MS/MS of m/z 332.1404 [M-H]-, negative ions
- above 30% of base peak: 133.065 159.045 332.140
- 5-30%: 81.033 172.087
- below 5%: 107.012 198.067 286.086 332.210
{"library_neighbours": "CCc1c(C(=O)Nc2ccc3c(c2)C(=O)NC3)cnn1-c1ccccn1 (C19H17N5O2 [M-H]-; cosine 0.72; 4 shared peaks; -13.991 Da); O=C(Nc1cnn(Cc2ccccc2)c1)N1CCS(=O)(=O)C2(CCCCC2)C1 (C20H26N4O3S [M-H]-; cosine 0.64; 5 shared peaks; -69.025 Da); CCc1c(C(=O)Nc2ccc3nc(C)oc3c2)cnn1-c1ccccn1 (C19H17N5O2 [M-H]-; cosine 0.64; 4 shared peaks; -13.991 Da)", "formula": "C20H19N3O2", "fragments": "198.067 C11H8N3O-, 172.087 C10H10N3-, 159.045 C10H7O2-, 133.065 C9H9O-, 81.033 C3H3N3-", "groups": "amide, benzene ring, pyrazole", "smiles": "O=C(Nc1cnn(Cc2ccccc2)c1)C1CCOc2ccccc21", "instrument": "Orbitrap ID-X", "collision_energy": "20% (normalized)"}
